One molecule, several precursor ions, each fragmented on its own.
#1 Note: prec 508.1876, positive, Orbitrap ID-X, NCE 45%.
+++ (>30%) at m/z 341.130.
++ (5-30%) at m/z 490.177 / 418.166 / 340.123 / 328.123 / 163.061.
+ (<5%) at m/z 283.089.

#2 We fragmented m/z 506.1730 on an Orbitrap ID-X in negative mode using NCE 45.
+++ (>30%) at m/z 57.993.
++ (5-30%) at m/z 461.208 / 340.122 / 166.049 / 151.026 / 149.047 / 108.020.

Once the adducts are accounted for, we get 507.1803 from 508.1876 as [M+H]+; 507.1803 from 506.1730 as [M-H]-.
Formula: C23H25N9O3S
Fragments: from the [M-H]- precursor, 340.122 C17H18N5OS-, 151.026 C5H3N4O2-, 149.047 C6H5N4O-, 108.020 C4H2N3O-, 57.993 CNO2-
Smiles: CNc1ccc(-c2nc(N3CCOCC3)c3sc(CN(C)c4ncc(C(=O)NO)cn4)cc3n2)cn1
